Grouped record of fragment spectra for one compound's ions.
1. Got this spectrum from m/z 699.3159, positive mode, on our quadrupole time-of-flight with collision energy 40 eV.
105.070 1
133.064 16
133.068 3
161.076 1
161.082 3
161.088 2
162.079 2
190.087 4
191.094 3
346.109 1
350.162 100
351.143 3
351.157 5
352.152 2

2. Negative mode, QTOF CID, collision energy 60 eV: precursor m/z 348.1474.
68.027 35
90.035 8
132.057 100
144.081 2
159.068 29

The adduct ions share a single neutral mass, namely 349.1543 from 699.3159 as [2M+H]+; 349.1547 from 348.1474 as [M-H]-.
State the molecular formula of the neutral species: C19H19N5O2
Main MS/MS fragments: from the [M-H]- precursor, 159.068 C8H7N4-; 90.035 C6H4N-; 68.027 C2H2N3-
Propose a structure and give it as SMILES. c1(C(=O)NCC(=O)Nc2cccc(-n3cnnc3)c2)cc(C)cc(C)c1
